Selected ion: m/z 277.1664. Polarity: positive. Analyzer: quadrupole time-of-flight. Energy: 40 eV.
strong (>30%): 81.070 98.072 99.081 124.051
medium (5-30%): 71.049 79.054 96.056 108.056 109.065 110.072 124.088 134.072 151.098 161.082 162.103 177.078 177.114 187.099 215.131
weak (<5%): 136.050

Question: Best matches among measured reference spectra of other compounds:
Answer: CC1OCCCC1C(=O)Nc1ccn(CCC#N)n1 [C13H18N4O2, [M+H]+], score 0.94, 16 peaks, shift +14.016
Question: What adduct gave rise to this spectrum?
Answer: [M+H]+
Question: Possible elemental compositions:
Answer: C14H20N4O2 (+1.8 ppm), C9H21ClN8 (+4.9 ppm), C13H24O6 (+6.6 ppm); 8 CHNOPSFCl formulas within 10 ppm
Question: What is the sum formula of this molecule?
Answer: C14H20N4O2
Question: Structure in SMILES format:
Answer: Cc1cc(NC(=O)C2CCCOC2C)nn1CCC#N
